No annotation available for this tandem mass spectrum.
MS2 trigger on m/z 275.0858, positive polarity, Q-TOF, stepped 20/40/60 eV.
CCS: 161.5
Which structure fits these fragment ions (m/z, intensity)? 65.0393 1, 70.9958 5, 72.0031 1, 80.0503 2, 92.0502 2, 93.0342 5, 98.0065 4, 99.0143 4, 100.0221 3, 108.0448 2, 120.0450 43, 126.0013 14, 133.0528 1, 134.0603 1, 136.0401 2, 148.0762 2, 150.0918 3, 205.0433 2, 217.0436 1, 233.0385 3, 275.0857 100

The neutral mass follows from [M+H]+ as 275.0858 - 1.0073 = 274.0785 Da.
A 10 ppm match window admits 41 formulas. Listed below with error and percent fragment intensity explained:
C11H15FN2O3S -0.8 ppm, 86%
C14H14N2O2S +3.4 ppm, 92%
C9H15ClN6S +6.5 ppm, 67%
C11H18N2O2S2 -8.9 ppm, 86%
C7H11FN8OS +9.0 ppm, 89%
Best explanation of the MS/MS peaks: C14H14N2O2S (+3.4 ppm, RDBE 9).
Given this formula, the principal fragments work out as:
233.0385 C11H9N2O2S+, loss of C3H6
126.0013 C5H4NOS+, loss of C9H11NO
120.0450 C7H6NO+, loss of C7H9NOS
100.0221 C4H6NS+, loss of C10H9NO2
99.0143 C4H5NS+, loss of C10H10NO2
98.0065 C4H4NS+, loss of C10H11NO2
93.0342 C6H5O+, loss of C8H10N2OS
The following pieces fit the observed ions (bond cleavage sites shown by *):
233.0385 *Oc1ccccc1N(*)C(=O)c1scnc1C
126.0013 *C(=O)c1scnc1C
100.0221 *c1scnc1C
99.0143 *c1scnc1C
Pretty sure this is c12ccccc1OCC(C)N2C(=O)c1scnc1C - formula checks out as C14H14N2O2S.
